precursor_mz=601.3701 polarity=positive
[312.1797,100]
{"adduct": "[2M+Na]+", "formula": "C15H23N5O", "fragments": "312.1797 C15H23N5NaO+", "instrument": "Bruker timsTOF Pro 2", "collision_energy": "40 eV", "ccs": "244.5"}
